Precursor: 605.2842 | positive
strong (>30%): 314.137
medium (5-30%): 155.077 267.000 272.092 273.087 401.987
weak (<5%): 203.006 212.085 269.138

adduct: [2M+Na]+
formula: C16H21NO4
smiles: CC(C)Oc1ccccc1CC(=O)N1CCC(C(=O)O)C1
name: 1-{2-[2-(propan-2-yloxy)phenyl]acetyl}pyrrolidine-3-carboxylic acid
instrument: Bruker timsTOF Pro 2
collision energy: 60 eV
ccs: 227.3
